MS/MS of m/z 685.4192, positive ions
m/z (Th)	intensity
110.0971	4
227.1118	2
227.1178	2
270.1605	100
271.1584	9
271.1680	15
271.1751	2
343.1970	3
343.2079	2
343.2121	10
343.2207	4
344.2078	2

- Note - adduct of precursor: [2M+H]+
- What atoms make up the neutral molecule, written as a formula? C19H26N4O2
- For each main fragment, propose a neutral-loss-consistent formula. 343.2121 C19H27N4O2+; 270.1605 C16H20N3O+; 110.0971 C7H12N+
- Inferred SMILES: CN(C)C(=O)CN1CCC(CNC(=O)c2cccc(CC#N)c2)CC1
- Instrument: Bruker timsTOF Pro 2
- Collision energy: 60 eV
